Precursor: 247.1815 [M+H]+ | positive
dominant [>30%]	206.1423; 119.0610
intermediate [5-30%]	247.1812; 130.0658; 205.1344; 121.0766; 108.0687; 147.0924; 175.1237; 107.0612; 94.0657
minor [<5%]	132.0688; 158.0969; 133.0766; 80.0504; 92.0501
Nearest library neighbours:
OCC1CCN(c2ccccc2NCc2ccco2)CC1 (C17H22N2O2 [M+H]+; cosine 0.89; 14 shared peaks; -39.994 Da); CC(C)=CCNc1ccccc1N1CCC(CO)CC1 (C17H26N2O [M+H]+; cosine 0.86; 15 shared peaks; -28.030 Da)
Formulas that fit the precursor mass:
C12H23FN2O2 (-0.5 ppm), C13H27O2P (-2.6 ppm), C14H27ClO (-3.3 ppm), C15H22N2O (+4.1 ppm), C12H26N2OS (-9.6 ppm)
Elemental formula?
C15H22N2O
What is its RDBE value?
6
2D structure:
N(CC=C)c1ccccc1N1CCC(CO)CC1
Compound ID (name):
(1-{2-[(prop-2-en-1-yl)amino]phenyl}piperidin-4-yl)methanol
Which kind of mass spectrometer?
Bruker timsTOF Pro 2
Energy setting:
20/40/60 eV combined
CCS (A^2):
155.3
